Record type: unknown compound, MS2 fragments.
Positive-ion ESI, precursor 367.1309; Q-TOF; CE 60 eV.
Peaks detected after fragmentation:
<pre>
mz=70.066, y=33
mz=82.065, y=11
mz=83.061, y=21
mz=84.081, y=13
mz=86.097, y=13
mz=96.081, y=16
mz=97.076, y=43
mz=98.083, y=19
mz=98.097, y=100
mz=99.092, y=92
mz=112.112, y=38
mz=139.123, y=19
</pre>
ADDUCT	[M+H]+
FORMULA	C15H21F3N2O3S
SMILES	c1(S(=O)(=O)N2CCN(CC(C)(C)O)CC2)ccccc1C(F)(F)F
